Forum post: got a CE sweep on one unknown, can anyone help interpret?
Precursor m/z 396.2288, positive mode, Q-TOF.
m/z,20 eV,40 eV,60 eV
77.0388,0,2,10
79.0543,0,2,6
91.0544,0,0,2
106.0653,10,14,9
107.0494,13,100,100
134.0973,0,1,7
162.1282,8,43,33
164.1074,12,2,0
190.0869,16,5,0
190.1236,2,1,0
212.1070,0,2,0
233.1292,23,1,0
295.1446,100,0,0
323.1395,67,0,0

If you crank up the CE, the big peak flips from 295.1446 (C18H19N2O2+) to 107.0494 (C7H7O+).
ADDUCT: [M+H]+
FORMULA: C23H29N3O3
SMILES: CCN(CC)C(=O)C(NC(=O)N(Cc1cccc(O)c1)C1CC1)c1ccccc1
NAME: 2-({cyclopropyl[(3-hydroxyphenyl)methyl]carbamoyl}amino)-N,N-diethyl-2-phenylacetamide
